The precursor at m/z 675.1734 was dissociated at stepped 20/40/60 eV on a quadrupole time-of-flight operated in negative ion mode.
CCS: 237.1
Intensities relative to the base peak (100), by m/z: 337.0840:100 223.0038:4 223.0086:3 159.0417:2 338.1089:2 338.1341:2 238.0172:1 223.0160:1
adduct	[2M-H]-
neutral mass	338.0912
formula	C13H17F3N2O3S
fragments	337.0840 C13H16F3N2O3S-
